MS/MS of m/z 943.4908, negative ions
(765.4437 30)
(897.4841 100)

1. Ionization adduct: [M+HCOO]-
2. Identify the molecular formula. C46H74O17
3. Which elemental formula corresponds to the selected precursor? C47H75O19-
4. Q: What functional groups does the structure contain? aldehyde, alcohol, glycoside, steroid-type tetracycle
5. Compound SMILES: CC(C)=CC1CC(O)(C2CCC3(C)C2CCC2C4(C=O)CCC(OC5OCC(O)C(OC6OCC(O)C(O)C6O)C5OC5OC(C)C(O)C(O)C5O)C(C)(C)C4CCC23C)C(O)O1
6. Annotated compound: Gypenoside A
7. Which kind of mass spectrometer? Orbitrap ID-X
8. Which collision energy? 20% (normalized)
